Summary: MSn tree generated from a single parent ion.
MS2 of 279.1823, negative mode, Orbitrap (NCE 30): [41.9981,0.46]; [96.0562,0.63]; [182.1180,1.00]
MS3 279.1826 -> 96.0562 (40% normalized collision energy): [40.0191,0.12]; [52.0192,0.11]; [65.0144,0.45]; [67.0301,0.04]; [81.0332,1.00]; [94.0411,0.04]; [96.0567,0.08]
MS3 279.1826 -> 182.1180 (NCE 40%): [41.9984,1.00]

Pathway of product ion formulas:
C14H23N4O2- -(C10H17NO2)-> C4H6N3-
C14H23N4O2- -(C4H7N3)-> C10H16NO2-
1. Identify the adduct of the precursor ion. [M-H]-
2. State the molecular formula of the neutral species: C14H24N4O2
3. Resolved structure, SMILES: C1CCC(C(C)(CO)NC(=O)Nc2ccnn2C)CC1
